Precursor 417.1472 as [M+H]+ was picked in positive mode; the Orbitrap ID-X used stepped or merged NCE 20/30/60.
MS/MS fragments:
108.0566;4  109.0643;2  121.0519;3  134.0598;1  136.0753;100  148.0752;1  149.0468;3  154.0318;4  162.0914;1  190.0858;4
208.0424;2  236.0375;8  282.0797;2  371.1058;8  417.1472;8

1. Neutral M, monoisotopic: 416.1406
2. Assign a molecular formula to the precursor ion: C21H25N2O5S+
3. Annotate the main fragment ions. 371.1058 C19H19N2O4S+; 236.0375 C11H10NO3S+; 190.0858 C11H12NO2+; 154.0318 C7H8NOS+; 136.0753 C8H10NO+
4. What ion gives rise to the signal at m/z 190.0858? C11H12NO2+
5. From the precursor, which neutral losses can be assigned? C2H6O (ethanol) to 371.1058
6. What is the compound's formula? C21H24N2O5S
7. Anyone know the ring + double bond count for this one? 11
8. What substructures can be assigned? ester; amide; lactam; methoxy; benzene ring; thiophene
9. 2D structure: CCOC(=O)c1cc(CC)sc1NC(=O)C1CC(=O)N(c2ccc(OC)cc2)C1
